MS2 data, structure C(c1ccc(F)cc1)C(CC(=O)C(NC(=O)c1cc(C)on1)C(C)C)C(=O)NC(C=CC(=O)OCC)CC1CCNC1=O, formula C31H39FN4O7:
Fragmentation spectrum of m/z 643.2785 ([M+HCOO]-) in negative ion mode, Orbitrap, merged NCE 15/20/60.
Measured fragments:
High [over 30%] at m/z 82.0296 [C4H4NO-] 514.2344.
Mid [5 to 30%] at m/z 181.0981 [C9H13N2O2-] 597.2711 [C31H38FN4O7-].
Low [up to 5%] at m/z 112.0400 [C5H6NO2-] 124.0637 [C6H8N2O-].
